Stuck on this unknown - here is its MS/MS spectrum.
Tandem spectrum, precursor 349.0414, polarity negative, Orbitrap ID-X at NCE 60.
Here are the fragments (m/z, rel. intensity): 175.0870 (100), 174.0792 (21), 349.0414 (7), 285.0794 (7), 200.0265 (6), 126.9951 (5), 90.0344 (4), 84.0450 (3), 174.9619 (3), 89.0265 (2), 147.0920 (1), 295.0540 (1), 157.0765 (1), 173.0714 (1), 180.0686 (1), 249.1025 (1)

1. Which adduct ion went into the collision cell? [M-H]-
2. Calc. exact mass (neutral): 350.0492
3. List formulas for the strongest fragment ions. 175.0870 C10H11N2O-; 174.0792 C10H10N2O-; 90.0344 C6H4N-
4. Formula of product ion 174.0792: C10H10N2O-
5. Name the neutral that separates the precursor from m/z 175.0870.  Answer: C6H3ClO2S
6. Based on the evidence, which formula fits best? C16H15ClN2O3S
7. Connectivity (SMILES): O=C1CCCN1c1cccc(NS(=O)(=O)c2cccc(Cl)c2)c1
